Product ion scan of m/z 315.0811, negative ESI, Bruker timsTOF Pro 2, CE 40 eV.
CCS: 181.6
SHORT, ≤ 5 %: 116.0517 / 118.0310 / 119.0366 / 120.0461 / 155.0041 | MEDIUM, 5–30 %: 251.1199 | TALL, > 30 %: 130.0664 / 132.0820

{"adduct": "[M-H]-", "neutral_mass": "316.0882", "precursor_ion": "C16H15N2O3S-", "fragments": "155.0041 C6H5NO2S-; 132.0820 C9H10N-; 130.0664 C9H8N-; 120.0461 C7H6NO-", "formula": "C16H16N2O3S", "smiles": "CC1CN(C(=O)c2ccc(S(N)(=O)=O)cc2)c2ccccc21"}
